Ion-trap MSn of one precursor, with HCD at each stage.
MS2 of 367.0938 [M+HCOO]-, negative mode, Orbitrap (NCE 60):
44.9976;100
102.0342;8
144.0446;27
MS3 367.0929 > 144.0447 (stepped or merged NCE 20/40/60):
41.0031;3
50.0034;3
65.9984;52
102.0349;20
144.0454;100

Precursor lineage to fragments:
C19H15N2O6- -(C10H9NO5)-> C9H6NO-
formula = C18H14N2O4
smiles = c1(-c2ccccc2)cc(CNC(=O)c2ccc3c(c2)OCO3)no1
